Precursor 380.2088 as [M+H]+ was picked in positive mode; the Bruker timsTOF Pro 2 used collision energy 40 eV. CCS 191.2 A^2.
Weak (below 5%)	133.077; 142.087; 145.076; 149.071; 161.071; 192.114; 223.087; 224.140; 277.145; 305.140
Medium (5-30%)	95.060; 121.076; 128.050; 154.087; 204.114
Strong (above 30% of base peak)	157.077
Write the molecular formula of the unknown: C21H25N5O2. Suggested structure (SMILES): n1cc(C2C(CNc3ccc4ccccc4n3)CC(=O)N2CCOC)cn1C.
